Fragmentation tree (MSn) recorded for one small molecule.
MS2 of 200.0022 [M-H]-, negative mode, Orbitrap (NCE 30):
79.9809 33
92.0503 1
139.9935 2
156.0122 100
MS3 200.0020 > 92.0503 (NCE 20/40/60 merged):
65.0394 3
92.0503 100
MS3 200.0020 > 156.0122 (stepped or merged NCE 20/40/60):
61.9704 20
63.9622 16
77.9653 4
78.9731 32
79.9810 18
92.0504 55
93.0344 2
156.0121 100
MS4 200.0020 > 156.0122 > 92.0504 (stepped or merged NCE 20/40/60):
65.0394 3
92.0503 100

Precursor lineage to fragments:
C7H6NO4S- -(CO2)-> C6H6NO2S-
Give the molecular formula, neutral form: C7H7NO4S. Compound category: Benzenesulfonamides. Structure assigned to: 4-Sulfamoylbenzoic acid. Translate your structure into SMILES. c1cc(C(=O)O)ccc1S(N)(=O)=O.
